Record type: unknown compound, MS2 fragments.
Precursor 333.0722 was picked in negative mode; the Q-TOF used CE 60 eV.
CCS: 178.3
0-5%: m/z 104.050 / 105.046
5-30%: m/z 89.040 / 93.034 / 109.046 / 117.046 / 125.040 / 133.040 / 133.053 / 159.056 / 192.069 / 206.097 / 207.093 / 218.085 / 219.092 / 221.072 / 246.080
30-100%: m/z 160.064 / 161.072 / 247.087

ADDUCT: [M-H]-
FORMULA: C16H15FN2O3S
GROUPS: lactam, aniline nitrogen, sulfonamide, benzene ring, aryl fluoride
SMILES: Cc1ccc(S(=O)(=O)Nc2ccc3c(c2)CCC(=O)N3)c(F)c1
